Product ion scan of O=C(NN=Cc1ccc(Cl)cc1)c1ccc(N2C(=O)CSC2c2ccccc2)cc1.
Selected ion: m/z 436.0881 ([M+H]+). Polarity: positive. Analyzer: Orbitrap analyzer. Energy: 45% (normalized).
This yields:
121.0106: 0.11; 138.0105: 0.44; 146.0236: 0.50; 181.0886: 0.14; 208.0758: 0.24; 256.0790: 0.11
282.0585: 1.00; 300.0534: 0.24
